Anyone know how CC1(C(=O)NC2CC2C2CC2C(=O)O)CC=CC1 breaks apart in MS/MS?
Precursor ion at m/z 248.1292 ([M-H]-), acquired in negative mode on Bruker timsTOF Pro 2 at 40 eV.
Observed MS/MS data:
79.0555 (51), 94.0290 (71), 124.0786 (62), 134.0615 (40), 150.0941 (81), 150.1037 (60), 176.1084 (999), 204.1394 (36)
CCS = 159.9
